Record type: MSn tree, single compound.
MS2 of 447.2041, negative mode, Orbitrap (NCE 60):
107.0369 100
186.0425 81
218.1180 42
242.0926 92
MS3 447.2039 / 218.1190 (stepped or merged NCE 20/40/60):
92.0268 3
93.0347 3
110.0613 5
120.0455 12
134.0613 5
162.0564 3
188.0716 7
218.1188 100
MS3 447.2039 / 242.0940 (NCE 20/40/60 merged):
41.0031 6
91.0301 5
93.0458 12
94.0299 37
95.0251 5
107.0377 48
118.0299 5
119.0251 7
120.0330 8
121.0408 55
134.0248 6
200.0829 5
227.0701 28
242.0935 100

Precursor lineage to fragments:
C25H27N4O4-, minus C12H11N3O2 gives C13H16NO2-
C25H27N4O4-, minus C12H15NO2 gives C13H12N3O2-
Q: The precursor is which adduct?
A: [M-H]-
Q: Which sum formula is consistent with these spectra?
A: C25H28N4O4
Q: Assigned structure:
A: COc1ccc(-n2nc(N3CCCC(C(=O)NCc4cccc(OC)c4)C3)ccc2=O)cc1
Q: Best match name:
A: 1-[1-(4-METHOXYPHENYL)-6-OXO-1,6-DIHYDROPYRIDAZIN-3-YL]-N-[(3-METHOXYPHENYL)METHYL]PIPERIDINE-3-CARBOXAMIDE
